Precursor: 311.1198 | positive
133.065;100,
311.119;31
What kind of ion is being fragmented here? [M+H]+. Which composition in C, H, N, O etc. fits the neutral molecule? C18H15FN2O2. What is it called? 2-[2-(2,3-dihydro-1-benzofuran-5-yl)ethyl]-7-fluoro-3,4-dihydroquinazolin-4-one. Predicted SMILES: O=c1[nH]c(CCc2ccc3c(c2)CCO3)nc2cc(F)ccc12. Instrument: Bruker timsTOF Pro 2. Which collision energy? 20 eV. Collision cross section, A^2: 168.2.
